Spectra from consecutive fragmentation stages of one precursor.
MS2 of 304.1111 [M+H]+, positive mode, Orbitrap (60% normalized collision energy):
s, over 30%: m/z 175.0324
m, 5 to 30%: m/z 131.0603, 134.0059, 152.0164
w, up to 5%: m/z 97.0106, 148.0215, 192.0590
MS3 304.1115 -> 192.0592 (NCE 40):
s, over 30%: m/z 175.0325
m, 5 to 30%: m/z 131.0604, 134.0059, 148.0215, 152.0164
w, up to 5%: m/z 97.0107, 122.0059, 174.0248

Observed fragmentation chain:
C15H18N3O2S+ -(C6H8O2)-> C9H10N3S+
{"formula": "C15H17N3O2S", "smiles": "O=C(NCc1nccnc1-c1ccsc1)OC1CCCC1"}
